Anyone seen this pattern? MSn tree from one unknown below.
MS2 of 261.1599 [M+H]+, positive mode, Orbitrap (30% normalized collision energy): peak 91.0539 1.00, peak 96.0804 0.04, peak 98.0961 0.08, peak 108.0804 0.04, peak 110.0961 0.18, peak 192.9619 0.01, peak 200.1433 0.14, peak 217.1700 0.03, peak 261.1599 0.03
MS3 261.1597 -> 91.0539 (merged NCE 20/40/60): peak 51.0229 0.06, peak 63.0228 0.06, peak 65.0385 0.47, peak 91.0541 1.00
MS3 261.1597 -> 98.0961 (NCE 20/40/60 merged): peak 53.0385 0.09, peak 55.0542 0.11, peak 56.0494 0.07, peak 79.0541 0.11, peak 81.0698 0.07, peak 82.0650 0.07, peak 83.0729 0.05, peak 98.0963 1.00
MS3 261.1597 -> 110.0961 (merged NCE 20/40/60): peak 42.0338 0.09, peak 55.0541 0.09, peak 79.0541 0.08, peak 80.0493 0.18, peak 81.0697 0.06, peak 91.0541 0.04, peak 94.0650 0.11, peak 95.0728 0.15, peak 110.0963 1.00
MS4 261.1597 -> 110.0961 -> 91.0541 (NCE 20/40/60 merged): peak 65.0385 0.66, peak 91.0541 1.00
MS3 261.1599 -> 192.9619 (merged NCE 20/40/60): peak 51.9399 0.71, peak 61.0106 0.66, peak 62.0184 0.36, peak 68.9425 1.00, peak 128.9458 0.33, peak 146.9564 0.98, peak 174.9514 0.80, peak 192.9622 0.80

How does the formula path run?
C15H21N2O2+ -(C8H14N2O2)-> C7H7+
C15H21N2O2+ -(C9H9NO2)-> C6H12N+
C15H21N2O2+ -(C8H9NO2)-> C7H12N+ -(H5N)-> C7H7+
- Best-fit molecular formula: C15H20N2O2
- Structure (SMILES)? N1(C(=O)OCc2ccccc2)CC(C)C12CCNC2
